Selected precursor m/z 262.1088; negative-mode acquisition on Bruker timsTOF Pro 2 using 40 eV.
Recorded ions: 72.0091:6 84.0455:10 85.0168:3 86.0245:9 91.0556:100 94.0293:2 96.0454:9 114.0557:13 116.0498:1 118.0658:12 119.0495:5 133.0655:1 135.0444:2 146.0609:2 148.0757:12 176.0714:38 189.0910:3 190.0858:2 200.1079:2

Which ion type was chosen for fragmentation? [M-H]-
Proposed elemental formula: C14H17NO4
What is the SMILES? C1CCC(C(=O)NCCc2cccc(C(=O)O)c2)O1
What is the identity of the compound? 3-{2-[(oxolan-2-yl)formamido]ethyl}benzoic acid
